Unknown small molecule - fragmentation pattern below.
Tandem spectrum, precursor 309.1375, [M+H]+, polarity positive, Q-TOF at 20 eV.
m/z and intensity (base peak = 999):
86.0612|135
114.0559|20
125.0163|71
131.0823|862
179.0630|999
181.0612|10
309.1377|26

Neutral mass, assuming [M+H]+: 309.1375 - 1.0073 = 308.1302 Da.
36 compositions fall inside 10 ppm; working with C16H21ClN2O2 (+3.5 ppm; RDBE 7).
Subformula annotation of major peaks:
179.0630 C11H12Cl+, loss of C5H10N2O2
131.0823 C5H11N2O2+, loss of C11H11Cl
125.0163 C7H6Cl+, loss of C9H16N2O2; chlorobenzyl
86.0612 C4H8NO+, loss of C12H14ClNO
Explained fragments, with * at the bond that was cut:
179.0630 *C1(c2ccc(Cl)cc2)CCCC1
131.0823 *NC(=O)C1CNCCO1
86.0612 *C1CNCCO1
What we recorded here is N-[1-(4-chlorophenyl)cyclopentyl]morpholine-2-carboxamide, with formula C16H21ClN2O2 and SMILES O=C(NC1(c2ccc(Cl)cc2)CCCC1)C1CNCCO1.
